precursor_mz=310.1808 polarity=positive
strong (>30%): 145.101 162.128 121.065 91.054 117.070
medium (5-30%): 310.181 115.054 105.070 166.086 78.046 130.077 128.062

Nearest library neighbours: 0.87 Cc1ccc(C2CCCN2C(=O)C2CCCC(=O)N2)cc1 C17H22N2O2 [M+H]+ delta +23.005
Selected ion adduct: [M+H-H2O]+
Composition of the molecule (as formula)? C20H25NO3
Determine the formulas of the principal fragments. 162.128 C11H16N+; 145.101 C11H13+; 121.065 C8H9O+
Is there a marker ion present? 91.054 = benzyl/tropylium
Unsaturation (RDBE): 9
Structure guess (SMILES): COc1cccc(CC(=O)NCC(C)(O)CCc2ccccc2)c1
Instrument: Orbitrap ID-X, MSn scans merged into one pseudo-MS2
CE: NCE 20/30/40/60 merged
